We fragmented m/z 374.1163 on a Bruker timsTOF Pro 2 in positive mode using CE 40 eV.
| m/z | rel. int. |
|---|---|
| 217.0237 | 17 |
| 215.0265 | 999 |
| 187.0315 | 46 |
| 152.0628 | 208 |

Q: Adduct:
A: [M+H]+
Q: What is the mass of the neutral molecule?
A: 373.1081
Q: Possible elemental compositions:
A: C16H13F2N7O2 (-2.3 ppm), C20H20ClNO4 (+2.5 ppm), C13H22F2NO7P (-3.1 ppm), C10H19Cl2F2N9 (-4.9 ppm), C7H20Cl2F3N9O (-8.0 ppm); 116 CHNOPSFCl formulas within 10 ppm
Q: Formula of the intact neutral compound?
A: C20H20ClNO4
Q: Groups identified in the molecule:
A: carboxylic acid; amide; benzene ring; aryl chloride
Q: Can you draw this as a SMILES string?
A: O=C(NC(C(=O)O)C1CCCOC1)c1cc(-c2ccccc2)ccc1Cl
